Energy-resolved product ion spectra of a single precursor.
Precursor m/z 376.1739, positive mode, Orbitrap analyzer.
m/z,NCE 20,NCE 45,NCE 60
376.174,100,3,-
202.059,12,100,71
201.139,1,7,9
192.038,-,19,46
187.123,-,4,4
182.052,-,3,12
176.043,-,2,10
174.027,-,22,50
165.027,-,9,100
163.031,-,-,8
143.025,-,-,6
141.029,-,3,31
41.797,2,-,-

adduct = [M+H]+
formula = C19H20F3N5
smiles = CC(C)(C)c1nc2ccccc2n1C1CN(c2nccc(C(F)(F)F)n2)C1
